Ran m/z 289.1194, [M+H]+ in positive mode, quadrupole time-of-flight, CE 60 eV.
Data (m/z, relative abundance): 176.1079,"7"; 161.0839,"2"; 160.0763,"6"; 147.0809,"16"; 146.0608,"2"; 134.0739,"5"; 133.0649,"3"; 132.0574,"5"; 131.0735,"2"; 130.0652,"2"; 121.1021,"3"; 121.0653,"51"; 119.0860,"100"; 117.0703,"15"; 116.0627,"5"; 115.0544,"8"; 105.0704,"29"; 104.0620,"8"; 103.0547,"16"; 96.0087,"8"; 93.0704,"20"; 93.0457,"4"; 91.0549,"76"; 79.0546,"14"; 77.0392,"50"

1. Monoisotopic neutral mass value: 288.1110
2. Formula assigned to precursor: C15H17N2O4+
3. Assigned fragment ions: 147.0809 C10H11O+; 121.0653 C8H9O+; 119.0860 C9H11+; 105.0704 C8H9+; 103.0547 C8H7+; 93.0704 C7H9+; 91.0549 C7H7+; 77.0392 C6H5+
4. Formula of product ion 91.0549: C7H7+
5. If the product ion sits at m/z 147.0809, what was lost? C5H6N2O3
6. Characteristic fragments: 91.0549 = benzyl/tropylium, 77.0392 = phenyl
7. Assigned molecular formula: C15H16N2O4
8. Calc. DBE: 9
9. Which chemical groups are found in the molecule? carboxylic acid, tertiary amine, benzene ring
10. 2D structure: Cc1ccc2c(c1)CN(Cc1nc(C(=O)O)co1)CCO2
11. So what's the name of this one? 2-[(7-methyl-2,3,4,5-tetrahydro-1,4-benzoxazepin-4-yl)methyl]-1,3-oxazole-4-carboxylic acid
